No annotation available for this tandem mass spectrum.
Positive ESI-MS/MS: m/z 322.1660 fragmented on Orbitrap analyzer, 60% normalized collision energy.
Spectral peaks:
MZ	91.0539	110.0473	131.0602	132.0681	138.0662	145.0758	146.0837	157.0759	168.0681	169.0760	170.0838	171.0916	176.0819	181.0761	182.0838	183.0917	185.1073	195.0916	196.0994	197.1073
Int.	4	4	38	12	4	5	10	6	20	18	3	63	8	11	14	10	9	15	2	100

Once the [M+H]+ adduct is accounted for, M = 322.1660 - 1.0073 = 321.1587 Da.
12 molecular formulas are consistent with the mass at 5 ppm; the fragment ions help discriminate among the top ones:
C18H19N5O -0.7 ppm, 100%
C10H21ClFN9 -1.6 ppm, 67%
C15H20FN5O2 -4.3 ppm, 93%
Fragment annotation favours C18H19N5O, with a -0.7 ppm error and RDBE of 12.
Explaining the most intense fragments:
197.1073 C13H13N2+, loss of C5H7N3O
171.0916 C11H11N2+, loss of C7H9N3O
169.0760 C11H9N2+, loss of C7H11N3O
168.0681 C11H8N2+, loss of C7H12N3O
131.0602 C8H7N2+, loss of C10H13N3O
Annotation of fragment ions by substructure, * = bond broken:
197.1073 *CCC(CC*)c1ccc2cccnc2n1
131.0602 *c1ccc2cccnc2n1
Confirmed: COc1cc(N2CCC(c3ccc4cccnc4n3)CC2)ncn1 (C18H19N5O).
